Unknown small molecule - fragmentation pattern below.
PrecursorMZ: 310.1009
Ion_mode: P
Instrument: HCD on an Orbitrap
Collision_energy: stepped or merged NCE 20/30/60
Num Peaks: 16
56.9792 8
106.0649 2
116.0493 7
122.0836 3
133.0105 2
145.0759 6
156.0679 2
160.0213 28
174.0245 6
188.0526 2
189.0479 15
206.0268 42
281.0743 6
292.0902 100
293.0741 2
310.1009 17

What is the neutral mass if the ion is [M+H-H2O]+? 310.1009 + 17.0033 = 327.1042 Da.
5 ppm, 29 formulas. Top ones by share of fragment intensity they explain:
C11H16F3N3O5 -0.1 ppm, 72%
C17H17N3O2S +0.1 ppm, 82%
C8H19FN7O2PS -0.2 ppm, 82%
C16H19ClFNO3 +1.3 ppm, 60%
C13H20ClF2NO4 -2.2 ppm, 57%
Tied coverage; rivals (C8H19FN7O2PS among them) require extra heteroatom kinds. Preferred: C17H17N3O2S, +0.1 ppm, RDBE 11.
Proposed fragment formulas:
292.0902 C17H14N3S+, loss of water (H2O)
281.0743 C16H13N2OS+, loss of CH3N
189.0479 C10H9N2S+, loss of C7H7NO
174.0245 C9H6N2S+, loss of C8H10NO
160.0213 C9H6NS+, loss of C8H10N2O
In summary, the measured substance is Cn1cccc1C(O)CNC(=O)c1csc(-c2ccccc2)n1, of composition C17H17N3O2S.
